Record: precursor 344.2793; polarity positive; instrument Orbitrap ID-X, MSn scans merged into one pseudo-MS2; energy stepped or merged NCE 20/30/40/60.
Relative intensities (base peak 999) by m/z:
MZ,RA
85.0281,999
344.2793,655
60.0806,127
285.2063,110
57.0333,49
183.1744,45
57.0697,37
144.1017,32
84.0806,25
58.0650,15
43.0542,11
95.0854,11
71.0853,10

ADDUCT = [M]+
PRECURSOR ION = C19H38NO4+
FORMULA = C19H38NO4+
CLASS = Lipids and lipid-like molecules > Fatty Acyls > Fatty acid esters
GROUPS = carboxylic acid, ester, quaternary ammonium, long alkyl chain
SMILES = CCCCCCCCCCCC(=O)OC(CC(=O)O)C[N+](C)(C)C
NAME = Lauroylcarnitine
MAIN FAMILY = Hominidae
